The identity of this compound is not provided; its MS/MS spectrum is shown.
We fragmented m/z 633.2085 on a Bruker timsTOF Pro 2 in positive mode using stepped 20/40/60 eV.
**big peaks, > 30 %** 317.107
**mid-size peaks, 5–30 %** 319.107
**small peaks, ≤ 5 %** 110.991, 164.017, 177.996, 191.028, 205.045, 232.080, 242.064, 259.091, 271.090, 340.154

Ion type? [2M+H]+
Deduce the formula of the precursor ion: C30H33N8O4S2+
Which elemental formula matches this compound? C15H16N4O2S
Rings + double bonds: 10
Contained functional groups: furan; thiazole
Any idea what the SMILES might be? CCC1(Cn2cc(-c3csc(-c4ccoc4)n3)nn2)COC1
